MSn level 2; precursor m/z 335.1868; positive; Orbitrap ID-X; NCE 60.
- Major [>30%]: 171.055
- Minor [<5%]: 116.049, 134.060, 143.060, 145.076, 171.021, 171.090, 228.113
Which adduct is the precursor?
[M+H]+
Which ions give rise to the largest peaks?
171.055 C10H7N2O+
What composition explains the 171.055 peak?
C10H7N2O+
Seeing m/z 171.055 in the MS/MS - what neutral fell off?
C10H16N2
Write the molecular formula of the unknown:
C20H22N4O
How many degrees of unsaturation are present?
12
Candidate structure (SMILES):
c1ccc(C(=O)NCCCN(C)c2ccccc2)n1-c1cccnc1
Identity:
N-{3-[METHYL(PHENYL)AMINO]PROPYL}-1-(PYRIDIN-3-YL)-1H-PYRROLE-2-CARBOXAMIDE
